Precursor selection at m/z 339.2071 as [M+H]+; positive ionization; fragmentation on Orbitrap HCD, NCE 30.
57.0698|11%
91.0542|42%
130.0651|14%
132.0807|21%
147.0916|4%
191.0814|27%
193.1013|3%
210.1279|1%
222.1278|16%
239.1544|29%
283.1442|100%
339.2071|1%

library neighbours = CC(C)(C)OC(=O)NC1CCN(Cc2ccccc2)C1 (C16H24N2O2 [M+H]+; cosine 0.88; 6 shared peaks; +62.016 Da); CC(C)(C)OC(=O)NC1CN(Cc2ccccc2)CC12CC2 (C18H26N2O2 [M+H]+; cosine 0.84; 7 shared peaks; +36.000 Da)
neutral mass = 338.1994
candidate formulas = C21H26N2O2 (+1.2 ppm), C13H30N4O4S (+3.1 ppm), C16H27ClN6 (+3.7 ppm), C19H31O3P (-3.7 ppm); 14 CHNOPSFCl formulas within 5 ppm
formula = C21H26N2O2
fragments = 283.1442 C17H19N2O2+, 239.1544 C16H19N2+, 222.1278 C16H16N+, 191.0814 C10H11N2O2+, 132.0807 C9H10N+, 130.0651 C9H8N+, 91.0542 C7H7+, 57.0698 C4H9+
name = N-BOC-(2-Benzylisoindolin-4-yl)methanamine
smiles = CC(C)(C)OC(=O)NCc1cccc2c1CN(Cc1ccccc1)C2
